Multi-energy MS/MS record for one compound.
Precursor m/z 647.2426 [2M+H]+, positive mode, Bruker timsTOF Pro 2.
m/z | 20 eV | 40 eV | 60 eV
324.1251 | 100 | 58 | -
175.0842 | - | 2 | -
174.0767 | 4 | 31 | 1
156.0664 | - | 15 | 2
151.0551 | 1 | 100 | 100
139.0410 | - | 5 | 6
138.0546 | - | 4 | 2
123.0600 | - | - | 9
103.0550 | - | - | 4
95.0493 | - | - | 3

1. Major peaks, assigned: 174.0767 C7H12NO4+, 151.0551 C9H8FO+
2. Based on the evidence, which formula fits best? C16H18FNO5
3. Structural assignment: O=C(NC1CCOc2c(F)cccc21)C1=CC(O)C(O)C(O)C1
